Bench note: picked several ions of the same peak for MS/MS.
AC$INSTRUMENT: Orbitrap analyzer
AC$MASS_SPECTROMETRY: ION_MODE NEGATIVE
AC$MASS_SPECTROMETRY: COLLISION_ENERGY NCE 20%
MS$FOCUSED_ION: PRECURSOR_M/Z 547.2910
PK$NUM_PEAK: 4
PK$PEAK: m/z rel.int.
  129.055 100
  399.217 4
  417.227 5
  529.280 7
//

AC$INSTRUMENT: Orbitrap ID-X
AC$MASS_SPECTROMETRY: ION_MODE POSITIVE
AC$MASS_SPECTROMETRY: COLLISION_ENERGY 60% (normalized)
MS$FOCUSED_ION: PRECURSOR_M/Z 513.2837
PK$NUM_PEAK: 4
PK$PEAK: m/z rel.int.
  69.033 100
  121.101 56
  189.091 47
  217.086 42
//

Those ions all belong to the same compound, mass 548.2983 from 547.2910 as [M-H]-, 548.2976 from 513.2837 as [M+H-2H2O]+.
What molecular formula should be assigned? C30H44O9
Main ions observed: from the [M+H-2H2O]+ precursor, 217.086 C13H13O3+, 189.091 C12H13O2+, 121.101 C9H13+, 69.033 C4H5O+
Library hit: 20-Hydroxylganoderic acid G
Deduced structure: CC(CC(=O)CC(C)(O)C1CC(=O)C2(C)C3=C(C(=O)C(O)C12C)C1(C)CCC(O)C(C)(C)C1CC3O)C(=O)O
